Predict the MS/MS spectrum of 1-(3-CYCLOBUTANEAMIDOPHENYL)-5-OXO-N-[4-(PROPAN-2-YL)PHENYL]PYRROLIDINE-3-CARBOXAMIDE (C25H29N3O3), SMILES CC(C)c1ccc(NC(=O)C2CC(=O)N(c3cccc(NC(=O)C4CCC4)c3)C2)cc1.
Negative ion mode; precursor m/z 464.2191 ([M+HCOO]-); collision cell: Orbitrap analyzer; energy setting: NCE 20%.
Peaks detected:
dominant: 201.102 216.102 [C13H14NO2-] 418.213 [C25H28N3O3-].
